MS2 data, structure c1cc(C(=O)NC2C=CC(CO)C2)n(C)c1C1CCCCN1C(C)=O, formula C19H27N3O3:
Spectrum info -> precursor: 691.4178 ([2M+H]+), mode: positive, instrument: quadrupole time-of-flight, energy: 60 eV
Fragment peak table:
major (30-100%): [84.081 [C5H10N+], 125.071 [C6H9N2O+], 126.091 [C7H12NO+]]
moderate (5-30%): [79.055 [C6H7+]]
minor (0-5%): [77.038 [C6H5+], 82.065 [C5H8N+], 97.066 [C6H9O+], 108.045 [C6H6NO+], 137.037, 221.130 [C12H17N2O2+]]
Ion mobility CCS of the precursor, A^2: 256.9
